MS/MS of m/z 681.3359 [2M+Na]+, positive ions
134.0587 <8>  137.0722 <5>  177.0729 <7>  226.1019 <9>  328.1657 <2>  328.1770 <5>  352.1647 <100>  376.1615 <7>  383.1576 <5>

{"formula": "C18H23N3O3", "precursor_ion": "C36H46N6NaO6+", "rdbe": "9", "smiles": "Cc1cc(C(=O)NC2CCN(C(=O)c3ccn(C)c3)CC2)c(C)o1", "instrument": "Bruker timsTOF Pro 2", "collision_energy": "60 eV", "ccs": "254.9"}
